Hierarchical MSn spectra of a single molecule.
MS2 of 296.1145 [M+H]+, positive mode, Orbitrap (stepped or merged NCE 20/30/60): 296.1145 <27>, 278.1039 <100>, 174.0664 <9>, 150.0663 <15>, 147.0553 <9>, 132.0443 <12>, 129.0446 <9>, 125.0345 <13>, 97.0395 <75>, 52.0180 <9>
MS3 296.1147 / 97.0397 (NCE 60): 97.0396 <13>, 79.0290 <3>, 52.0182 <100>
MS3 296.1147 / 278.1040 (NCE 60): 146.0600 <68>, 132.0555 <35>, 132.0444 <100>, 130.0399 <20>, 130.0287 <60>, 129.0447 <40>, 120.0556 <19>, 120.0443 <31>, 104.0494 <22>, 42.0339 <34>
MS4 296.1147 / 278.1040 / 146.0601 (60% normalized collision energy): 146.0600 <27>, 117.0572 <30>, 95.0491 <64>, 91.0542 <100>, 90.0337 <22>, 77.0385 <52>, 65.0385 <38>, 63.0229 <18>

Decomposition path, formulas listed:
C15H14N5O2+, minus H2O gives C15H12N5O+
Proposed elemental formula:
C15H13N5O2
Elucidated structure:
CN(Cc1nc(=O)c2ccccc2[nH]1)C(=O)c1cnccn1
